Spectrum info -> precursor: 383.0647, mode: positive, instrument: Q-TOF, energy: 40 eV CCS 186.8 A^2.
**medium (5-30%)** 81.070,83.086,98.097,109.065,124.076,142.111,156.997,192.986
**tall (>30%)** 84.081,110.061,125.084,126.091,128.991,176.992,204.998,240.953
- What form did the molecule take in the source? [M+H]+
- What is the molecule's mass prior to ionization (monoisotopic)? 382.0566
- What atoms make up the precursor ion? C14H18ClF2N2O4S+
- Assign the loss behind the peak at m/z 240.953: C7H14N2O
- Formula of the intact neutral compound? C14H17ClF2N2O4S
- Can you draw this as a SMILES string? CC1(C)NC(=O)CCC1NS(=O)(=O)c1ccc(OC(F)F)c(Cl)c1
- Identify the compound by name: 3-chloro-4-(difluoromethoxy)-N-(2,2-dimethyl-6-oxopiperidin-3-yl)benzene-1-sulfonamide
